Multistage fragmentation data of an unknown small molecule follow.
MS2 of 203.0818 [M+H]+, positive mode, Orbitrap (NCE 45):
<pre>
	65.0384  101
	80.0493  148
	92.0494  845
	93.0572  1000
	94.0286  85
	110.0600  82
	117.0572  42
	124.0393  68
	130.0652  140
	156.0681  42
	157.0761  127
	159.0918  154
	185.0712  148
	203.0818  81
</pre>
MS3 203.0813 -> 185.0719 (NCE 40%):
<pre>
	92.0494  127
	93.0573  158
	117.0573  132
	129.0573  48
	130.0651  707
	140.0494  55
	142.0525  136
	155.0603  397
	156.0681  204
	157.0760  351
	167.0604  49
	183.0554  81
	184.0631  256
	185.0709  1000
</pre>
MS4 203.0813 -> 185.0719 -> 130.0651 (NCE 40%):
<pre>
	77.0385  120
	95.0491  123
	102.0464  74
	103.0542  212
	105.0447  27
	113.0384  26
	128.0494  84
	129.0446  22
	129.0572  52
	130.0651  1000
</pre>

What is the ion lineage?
C11H11N2O2+ -(H2O)-> C11H9N2O+ -(C2HNO)-> C9H8N+
Formula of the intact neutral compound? C11H10N2O2. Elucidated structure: O=C(O)c1cccn1Cc1cccnc1.
